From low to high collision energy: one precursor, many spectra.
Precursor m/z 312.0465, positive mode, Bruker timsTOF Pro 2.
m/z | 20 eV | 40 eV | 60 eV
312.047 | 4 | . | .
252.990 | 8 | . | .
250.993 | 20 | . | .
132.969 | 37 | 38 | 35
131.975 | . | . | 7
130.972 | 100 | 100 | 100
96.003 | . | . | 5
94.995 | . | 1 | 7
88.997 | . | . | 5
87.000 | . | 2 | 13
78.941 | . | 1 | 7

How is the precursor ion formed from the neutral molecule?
[M+H]+
Elemental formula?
C14H14ClNO3S
Inferred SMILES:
O=C(NCCO)c1ccc(OCc2ccc(Cl)s2)cc1
